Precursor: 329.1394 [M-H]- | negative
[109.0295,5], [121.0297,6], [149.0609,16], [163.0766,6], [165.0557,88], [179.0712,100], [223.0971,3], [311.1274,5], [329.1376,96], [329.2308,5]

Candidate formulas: C19H22O5 (-0.1 ppm), C17H24F2O2S (+0.5 ppm), C14H23ClN4O3 (+2.4 ppm), C13H28Cl2N2O3 (-3.1 ppm), C12H19F5N4O (-3.7 ppm); 24 CHNOPSFCl formulas within 5 ppm. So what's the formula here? C19H22O5. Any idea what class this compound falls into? Phenylpropanoids and polyketides > Diarylheptanoids > Linear diarylheptanoids. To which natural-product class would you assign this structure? Shikimates and Phenylpropanoids; Diarylheptanoids. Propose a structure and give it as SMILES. C(CC(O)CC(=O)CCc1ccc(O)cc1)c1ccc(O)c(O)c1. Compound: (5S)-7-(3,4-dihydroxyphenyl)-5-hydroxy-1-(4-hydroxyphenyl)heptan-3-one. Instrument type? Orbitrap ID-X. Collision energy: NCE 20.
